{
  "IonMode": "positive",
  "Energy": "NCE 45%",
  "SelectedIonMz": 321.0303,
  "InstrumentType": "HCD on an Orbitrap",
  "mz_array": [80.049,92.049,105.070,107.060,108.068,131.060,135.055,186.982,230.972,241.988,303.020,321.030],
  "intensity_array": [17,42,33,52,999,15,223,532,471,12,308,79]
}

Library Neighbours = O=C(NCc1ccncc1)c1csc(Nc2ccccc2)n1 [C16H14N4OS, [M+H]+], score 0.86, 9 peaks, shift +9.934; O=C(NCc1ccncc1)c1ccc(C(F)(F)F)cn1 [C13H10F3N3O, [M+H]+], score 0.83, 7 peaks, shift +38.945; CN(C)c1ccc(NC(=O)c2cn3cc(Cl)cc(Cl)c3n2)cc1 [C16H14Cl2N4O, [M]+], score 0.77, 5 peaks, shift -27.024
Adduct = [M+H]+
Formula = C14H10Cl2N4O
Fragments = 303.020 C14H9Cl2N4+; 186.982 C7H5Cl2N2+; 135.055 C7H7N2O+; 108.068 C6H8N2+; 107.060 C6H7N2+
Groups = amide; pyridine; imidazole; aryl chloride
Name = 6,8-dichloro-N-(4-pyridinylmethyl)imidazo[1,2-a]pyridine-2-carboxamide
Smiles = O=C(NCc1ccncc1)c1cn2cc(Cl)cc(Cl)c2n1
